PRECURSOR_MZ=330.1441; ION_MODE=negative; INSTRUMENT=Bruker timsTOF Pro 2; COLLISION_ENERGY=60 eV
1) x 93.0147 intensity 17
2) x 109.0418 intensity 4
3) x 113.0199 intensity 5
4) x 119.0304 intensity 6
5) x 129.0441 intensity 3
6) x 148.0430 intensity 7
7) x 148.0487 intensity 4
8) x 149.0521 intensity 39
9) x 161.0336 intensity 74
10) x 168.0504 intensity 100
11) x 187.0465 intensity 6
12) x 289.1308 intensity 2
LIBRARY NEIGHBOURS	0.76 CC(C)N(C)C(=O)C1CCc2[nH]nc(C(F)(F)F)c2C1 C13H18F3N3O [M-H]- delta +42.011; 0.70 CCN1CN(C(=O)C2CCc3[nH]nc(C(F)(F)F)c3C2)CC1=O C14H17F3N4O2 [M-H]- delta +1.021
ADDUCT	[M-H]-
CANDIDATE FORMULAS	C15H20F3N3O2 (+1.9 ppm), C17H21N3O4 (-5.5 ppm), C11H27FN3O3PS (+5.7 ppm), C17H27ClFNS (-6.9 ppm); 44 CHNOPSFCl formulas within 10 ppm
FORMULA	C15H20F3N3O2
FRAGMENTS	168.0504 C8H6F2N2-, 161.0336 C6H4F3N2-, 149.0521 C8H6FN2-
RDBE	6
SMILES	c12c(C(F)(F)F)n[nH]c1CCC(C(=O)N1CCCC(O)CC1)C2
NAME	1-[3-(trifluoromethyl)-4,5,6,7-tetrahydro-1H-indazole-5-carbonyl]azepan-4-ol
